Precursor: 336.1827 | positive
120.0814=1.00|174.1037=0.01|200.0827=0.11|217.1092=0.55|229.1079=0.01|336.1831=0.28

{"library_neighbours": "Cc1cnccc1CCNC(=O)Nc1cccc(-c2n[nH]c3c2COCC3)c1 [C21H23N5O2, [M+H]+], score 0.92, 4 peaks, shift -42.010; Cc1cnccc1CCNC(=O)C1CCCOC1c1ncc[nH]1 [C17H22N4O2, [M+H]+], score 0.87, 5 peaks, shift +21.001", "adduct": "[M+H]+", "candidate_formulas": "C16H22FN5O2 (-1.0 ppm), C8H24ClF2N9O (-1.8 ppm), C19H21N5O (+2.4 ppm); 26 CHNOPSFCl formulas within 10 ppm", "formula": "C19H21N5O", "precursor_ion": "C19H22N5O+", "rdbe": "12", "smiles": "Cc1cnccc1CCNC(=O)Nc1nn(C)cc1-c1ccccc1", "name": "3-(1-methyl-4-phenyl-1H-pyrazol-3-yl)-1-[2-(3-methylpyridin-4-yl)ethyl]urea", "instrument": "Bruker timsTOF Pro 2", "collision_energy": "20 eV", "ccs": "186.7"}
